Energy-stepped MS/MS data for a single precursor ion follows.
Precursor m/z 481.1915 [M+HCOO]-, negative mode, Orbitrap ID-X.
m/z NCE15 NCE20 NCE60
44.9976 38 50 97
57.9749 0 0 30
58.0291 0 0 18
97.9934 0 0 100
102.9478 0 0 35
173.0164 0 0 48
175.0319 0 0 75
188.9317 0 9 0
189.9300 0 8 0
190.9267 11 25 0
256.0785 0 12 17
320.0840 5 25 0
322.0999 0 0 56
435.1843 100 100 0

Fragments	435.1843 C24H27N4O2S-
Formula	C24H28N4O2S
Smiles	Cc1ccc(CNC(=O)c2ccc(-n3ccnc3SCC(=O)NC(C)(C)C)cc2)cc1
